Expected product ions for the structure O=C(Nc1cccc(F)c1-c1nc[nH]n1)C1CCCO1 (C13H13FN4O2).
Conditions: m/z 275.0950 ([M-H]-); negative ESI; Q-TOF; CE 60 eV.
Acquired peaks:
mz,intensity,formula
100.0187,10,
101.0270,12,
115.0304,100,
128.0382,16,C8H4N2-
129.0338,9,
129.0457,13,C8H5N2-
132.0252,17,C8H3FN-
135.0363,14,
139.0303,10,
156.0203,6,
156.0437,14,C10H6NO-
157.0526,27,
160.0317,7,C8H3FN3-
161.0394,10,
177.0590,74,C8H6FN4-
184.0385,6,
